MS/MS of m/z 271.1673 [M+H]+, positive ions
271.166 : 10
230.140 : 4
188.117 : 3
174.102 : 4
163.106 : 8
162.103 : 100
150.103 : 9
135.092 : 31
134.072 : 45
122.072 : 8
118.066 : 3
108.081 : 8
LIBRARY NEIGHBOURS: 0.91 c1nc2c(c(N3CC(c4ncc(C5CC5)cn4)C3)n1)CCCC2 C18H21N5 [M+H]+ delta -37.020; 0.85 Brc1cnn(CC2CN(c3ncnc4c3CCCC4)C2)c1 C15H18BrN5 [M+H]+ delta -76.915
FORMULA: C14H18N6
FRAGMENTS: 174.102 C10H12N3+, 162.103 C9H12N3+, 150.103 C8H12N3+, 135.092 C8H11N2+, 134.072 C7H8N3+, 122.072 C6H8N3+, 118.066 C8H8N+
RDBE: 9
SMILES: Cc1nc(C2CN(c3ncnc4c3CCCC4)C2)n[nH]1
INSTRUMENT: Bruker timsTOF Pro 2
COLLISION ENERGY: 40 eV
CCS: 167.8
